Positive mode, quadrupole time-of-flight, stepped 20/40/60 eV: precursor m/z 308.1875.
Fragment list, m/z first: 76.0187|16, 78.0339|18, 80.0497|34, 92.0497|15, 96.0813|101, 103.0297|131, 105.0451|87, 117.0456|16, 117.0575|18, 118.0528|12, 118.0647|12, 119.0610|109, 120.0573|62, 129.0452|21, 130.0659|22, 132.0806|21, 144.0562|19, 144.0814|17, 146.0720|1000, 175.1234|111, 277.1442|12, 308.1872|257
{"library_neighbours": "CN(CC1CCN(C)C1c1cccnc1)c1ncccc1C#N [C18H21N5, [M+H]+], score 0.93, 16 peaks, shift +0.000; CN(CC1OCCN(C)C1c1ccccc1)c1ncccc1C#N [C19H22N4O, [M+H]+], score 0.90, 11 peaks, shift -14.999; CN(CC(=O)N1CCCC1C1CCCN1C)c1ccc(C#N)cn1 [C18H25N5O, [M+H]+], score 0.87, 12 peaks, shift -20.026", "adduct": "[M+H]+", "neutral_mass": "307.1797", "candidate_formulas": "C18H21N5 (+1.7 ppm), C15H22FN5O (-2.0 ppm), C10H22F5N5 (+2.2 ppm), C14H26FNO5 (+2.4 ppm); 16 CHNOPSFCl formulas within 10 ppm", "formula": "C18H21N5", "precursor_ion": "C18H22N5+", "groups": "tertiary amine; nitrile; pyridine; pyrrolidine", "smiles": "CN(CC1CCN(C)C1c1cccnc1)c1ccc(C#N)cn1"}
